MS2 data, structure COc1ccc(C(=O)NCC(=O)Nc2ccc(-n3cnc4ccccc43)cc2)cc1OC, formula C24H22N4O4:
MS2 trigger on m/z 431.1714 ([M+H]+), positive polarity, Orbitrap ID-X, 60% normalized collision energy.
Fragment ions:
[92.049] 7 / [121.028] 10 / [122.036] 3 / [137.060] 3 / [149.023] 28 / [151.039] 4 / [155.070] 5 / [165.055] 30 / [193.076] 3 / [194.084] 8 / [209.095] 18 / [210.103] 100 / [211.087] 4 / [220.087] 4 / [222.103] 47 / [236.082] 44 / [267.124] 6 / [358.118] 8 / [387.145] 3 / [415.140] 15
